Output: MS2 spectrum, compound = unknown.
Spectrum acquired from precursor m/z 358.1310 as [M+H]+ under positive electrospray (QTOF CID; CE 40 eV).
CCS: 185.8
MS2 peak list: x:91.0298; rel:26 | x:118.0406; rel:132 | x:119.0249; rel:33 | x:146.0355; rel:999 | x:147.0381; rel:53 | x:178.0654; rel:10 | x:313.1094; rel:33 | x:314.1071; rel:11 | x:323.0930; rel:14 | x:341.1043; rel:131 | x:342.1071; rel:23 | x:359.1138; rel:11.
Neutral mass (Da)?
357.1226
Formula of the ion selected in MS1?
C20H16N5O2+
List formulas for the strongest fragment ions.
341.1043 C20H13N4O2+, 313.1094 C19H13N4O+, 146.0355 C7H4N3O+, 118.0406 C6H4N3+
m/z 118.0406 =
C6H4N3+
Identify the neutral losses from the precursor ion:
H3N (ammonia) to 341.1043, CH3NO (formamide (or NH3 + CO)) to 313.1094
Molecular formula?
C20H15N5O2
Anyone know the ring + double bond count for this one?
16
Substructures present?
amide, benzene ring, pyrazole, pyrimidine
In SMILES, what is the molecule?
O=C(N)c1cnn2c(C(=O)Nc3ccccc3-c3ccccc3)ccnc12
